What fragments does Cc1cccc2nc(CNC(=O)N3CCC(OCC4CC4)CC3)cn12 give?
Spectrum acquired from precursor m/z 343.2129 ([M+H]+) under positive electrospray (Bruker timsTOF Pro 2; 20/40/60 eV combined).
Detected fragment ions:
dominant (30-100%): [145.077 188.082]
intermediate (5-30%): [119.061 156.139 343.213]
minor (0-5%): [84.081 92.050 117.045]
